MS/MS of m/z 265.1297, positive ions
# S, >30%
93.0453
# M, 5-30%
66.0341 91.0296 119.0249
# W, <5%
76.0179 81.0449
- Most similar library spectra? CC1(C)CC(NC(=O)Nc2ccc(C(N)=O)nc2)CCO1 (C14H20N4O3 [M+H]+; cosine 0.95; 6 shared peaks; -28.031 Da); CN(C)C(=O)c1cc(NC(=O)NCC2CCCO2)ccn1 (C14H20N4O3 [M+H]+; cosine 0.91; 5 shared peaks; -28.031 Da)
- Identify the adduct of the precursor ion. [M+H]+
- Give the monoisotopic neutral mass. 264.1222
- State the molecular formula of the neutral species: C12H16N4O3
- What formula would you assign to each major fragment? 119.0249 C6H3N2O+; 93.0453 C5H5N2+; 91.0296 C5H3N2+; 66.0341 C4H4N+
- m/z 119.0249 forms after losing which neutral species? C6H14N2O2
- Index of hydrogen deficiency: 7
- Compound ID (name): 5-{[(3-methyloxolan-3-yl)carbamoyl]amino}pyridine-2-carboxamide
- Molecular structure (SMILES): CC1(NC(=O)Nc2ccc(C(N)=O)nc2)CCOC1
- Which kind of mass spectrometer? Bruker timsTOF Pro 2
- Energy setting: 60 eV
- CCS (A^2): 160.4
